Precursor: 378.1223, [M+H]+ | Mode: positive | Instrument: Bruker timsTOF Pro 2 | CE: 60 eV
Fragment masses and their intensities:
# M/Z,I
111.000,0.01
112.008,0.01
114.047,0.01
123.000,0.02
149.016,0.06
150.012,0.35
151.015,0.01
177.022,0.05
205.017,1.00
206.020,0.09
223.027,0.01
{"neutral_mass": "377.1142", "formula": "C18H20ClN3O4", "rdbe": "10", "groups": "carboxylic acid, amide, benzene ring, pyrazole, aryl chloride", "smiles": "O=C(O)CCN(C(=O)c1cc(-c2ccc(Cl)cc2)n[nH]1)C1CCOCC1"}
